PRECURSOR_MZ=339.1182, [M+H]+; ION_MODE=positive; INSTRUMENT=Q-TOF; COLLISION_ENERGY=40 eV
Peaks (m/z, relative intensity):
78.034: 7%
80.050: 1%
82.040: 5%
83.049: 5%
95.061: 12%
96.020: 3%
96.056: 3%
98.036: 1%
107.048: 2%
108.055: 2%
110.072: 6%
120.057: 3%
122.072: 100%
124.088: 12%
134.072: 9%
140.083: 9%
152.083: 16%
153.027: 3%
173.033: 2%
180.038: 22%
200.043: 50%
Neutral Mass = 338.1103
Precursor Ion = C14H14F3N6O+
Fragments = 200.043 C8H5F3N3+, 152.083 C7H10N3O+, 140.083 C6H10N3O+, 82.040 C3H4N3+, 78.034 C5H4N+
Formula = C14H13F3N6O
Groups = aniline nitrogen, nitrile, pyridine, trifluoromethyl
Smiles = N#Cc1ccc(C(F)(F)F)nc1NCC1CCOC1c1ncn[nH]1
Name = 2-({[(2S,3S)-2-(1H-1,2,4-triazol-5-yl)oxolan-3-yl]methyl}amino)-6-(trifluoromethyl)pyridine-3-carbonitrile
